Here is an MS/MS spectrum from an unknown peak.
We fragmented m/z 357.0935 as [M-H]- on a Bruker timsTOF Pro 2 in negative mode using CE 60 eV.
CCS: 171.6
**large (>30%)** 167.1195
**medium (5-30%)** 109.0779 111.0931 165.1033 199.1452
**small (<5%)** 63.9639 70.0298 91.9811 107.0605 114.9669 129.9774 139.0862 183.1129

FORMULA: C12H20F2N2O6S
GROUPS: carboxylic acid, amide, methoxy, sulfonamide, piperidine
SMILES: COC(C)(C(=O)O)C(=O)NCC1CCN(S(=O)(=O)C(F)F)CC1
NAME: 2-{[(1-difluoromethanesulfonylpiperidin-4-yl)methyl]carbamoyl}-2-methoxy-2-methylacetic acid
